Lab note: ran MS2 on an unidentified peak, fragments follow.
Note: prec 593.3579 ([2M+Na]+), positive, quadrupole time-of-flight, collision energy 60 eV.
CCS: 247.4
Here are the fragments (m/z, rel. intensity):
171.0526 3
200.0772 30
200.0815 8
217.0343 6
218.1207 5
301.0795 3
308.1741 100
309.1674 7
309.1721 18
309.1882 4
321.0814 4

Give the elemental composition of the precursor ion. C34H46N6NaO2+
Key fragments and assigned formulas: 308.1741 C17H23N3NaO+; 200.0815 C11H10N3O+
Based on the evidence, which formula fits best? C17H23N3O
2D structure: Cc1nccc(CCC(=O)N2CC3(CCC3)C2C2CC2)n1
Name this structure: 1-{1-cyclopropyl-2-azaspiro[3.3]heptan-2-yl}-3-(2-methylpyrimidin-4-yl)propan-1-one
